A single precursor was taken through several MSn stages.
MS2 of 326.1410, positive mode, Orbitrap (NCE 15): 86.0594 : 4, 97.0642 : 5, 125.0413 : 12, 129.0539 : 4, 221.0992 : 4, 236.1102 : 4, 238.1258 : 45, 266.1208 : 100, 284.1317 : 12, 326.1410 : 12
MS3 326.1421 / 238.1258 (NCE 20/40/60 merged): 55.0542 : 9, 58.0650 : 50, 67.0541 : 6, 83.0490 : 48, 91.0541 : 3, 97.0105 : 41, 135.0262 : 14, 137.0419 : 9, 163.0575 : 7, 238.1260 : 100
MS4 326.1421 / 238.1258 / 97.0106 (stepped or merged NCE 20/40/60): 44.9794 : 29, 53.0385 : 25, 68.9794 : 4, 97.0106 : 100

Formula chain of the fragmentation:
C16H24NO4S+, minus C3H4O3 gives C13H20NOS+, minus C8H15NO gives C5H5S+
Fragmented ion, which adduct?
[M+H]+
MolecularFormula:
C16H23NO4S
Deduced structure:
CC(=O)OC(C)(C)C(=O)NCC1(c2ccsc2)CCOCC1
